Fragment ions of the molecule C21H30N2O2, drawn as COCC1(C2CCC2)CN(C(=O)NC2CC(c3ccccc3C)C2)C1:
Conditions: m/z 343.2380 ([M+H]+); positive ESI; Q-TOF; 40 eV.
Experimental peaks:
79.0551,14% "C6H7+"; 91.0555,16% "C7H7+"; 95.0865,36% "C7H11+"; 96.0819,8% "C6H10N+"; 105.0710,35% "C8H9+"; 117.0707,22% "C9H9+"; 124.1133,14% "C8H14N+"; 129.0707,9% "C10H9+"; 130.0787,32% "C10H10+"; 143.0867,9% "C11H11+"
145.1024,61% "C11H13+"; 156.1394,100% "C9H18NO+"
CCS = 195.5
